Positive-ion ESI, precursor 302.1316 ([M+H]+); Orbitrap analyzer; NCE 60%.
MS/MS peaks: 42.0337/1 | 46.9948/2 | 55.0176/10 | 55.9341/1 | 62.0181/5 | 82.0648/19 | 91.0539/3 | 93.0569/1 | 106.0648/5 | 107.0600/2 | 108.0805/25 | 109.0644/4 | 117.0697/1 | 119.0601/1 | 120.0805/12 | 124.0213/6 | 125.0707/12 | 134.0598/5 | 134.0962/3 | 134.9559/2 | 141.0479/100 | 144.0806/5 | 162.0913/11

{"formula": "C16H19N3OS", "groups": "amide; thioether; benzene ring; pyrimidine", "smiles": "n1c(C)cc(C)nc1SCCC(=O)Nc1cccc(C)c1"}
